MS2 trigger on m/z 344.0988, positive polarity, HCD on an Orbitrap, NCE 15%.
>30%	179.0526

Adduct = [M+H]+
Formula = C15H21NO4S2
Smiles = CC1CCc2sc(C(=O)NS(=O)(=O)CC3CCCO3)cc2C1
